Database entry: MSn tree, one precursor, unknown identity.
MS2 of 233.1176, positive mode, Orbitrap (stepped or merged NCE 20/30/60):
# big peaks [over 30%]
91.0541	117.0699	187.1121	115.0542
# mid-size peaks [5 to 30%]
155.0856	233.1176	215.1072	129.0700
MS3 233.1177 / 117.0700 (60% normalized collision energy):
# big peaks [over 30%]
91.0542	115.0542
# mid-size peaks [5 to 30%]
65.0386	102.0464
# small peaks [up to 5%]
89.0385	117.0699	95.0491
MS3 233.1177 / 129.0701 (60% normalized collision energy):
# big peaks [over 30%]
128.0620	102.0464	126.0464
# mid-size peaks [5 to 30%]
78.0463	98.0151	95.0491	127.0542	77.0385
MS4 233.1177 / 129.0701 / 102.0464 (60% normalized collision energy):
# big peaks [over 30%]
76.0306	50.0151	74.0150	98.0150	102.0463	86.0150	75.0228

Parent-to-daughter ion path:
C14H17O3+, minus C5H8O3 gives C9H9+
C14H17O3+, minus C4H8O3 gives C10H9+, minus C2H3 gives C8H6+
Question: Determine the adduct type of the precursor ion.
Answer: [M+H]+
Question: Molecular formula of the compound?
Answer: C14H16O3
Question: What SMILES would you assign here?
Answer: COC1=CC(=O)OC(CCc2ccccc2)C1
Question: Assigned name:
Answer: Dihydrokavain
Question: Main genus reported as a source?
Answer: Piper
